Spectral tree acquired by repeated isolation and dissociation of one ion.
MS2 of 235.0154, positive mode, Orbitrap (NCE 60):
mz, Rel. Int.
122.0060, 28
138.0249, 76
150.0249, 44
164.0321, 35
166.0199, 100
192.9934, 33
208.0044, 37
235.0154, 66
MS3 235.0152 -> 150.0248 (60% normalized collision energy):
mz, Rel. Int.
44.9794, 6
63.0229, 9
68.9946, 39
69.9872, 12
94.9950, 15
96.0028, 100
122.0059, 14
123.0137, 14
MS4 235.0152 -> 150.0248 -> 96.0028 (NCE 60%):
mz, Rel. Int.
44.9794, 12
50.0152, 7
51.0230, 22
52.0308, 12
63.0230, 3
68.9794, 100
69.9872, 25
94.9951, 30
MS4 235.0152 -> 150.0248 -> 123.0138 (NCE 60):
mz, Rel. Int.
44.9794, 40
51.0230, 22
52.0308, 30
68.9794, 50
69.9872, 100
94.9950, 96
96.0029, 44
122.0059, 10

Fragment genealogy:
C8H6F3N2OS+ -(CF3O)-> C7H6N2S+ -(C2H2N2)-> C5H4S+
C8H6F3N2OS+ -(CF3O)-> C7H6N2S+ -(CHN)-> C6H5NS+
1. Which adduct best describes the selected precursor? [M+H]+
2. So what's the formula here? C8H5F3N2OS
3. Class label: Organoheterocyclic compounds > Benzothiazoles
4. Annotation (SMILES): Nc1nc2ccc(OC(F)(F)F)cc2s1
5. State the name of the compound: riluzole
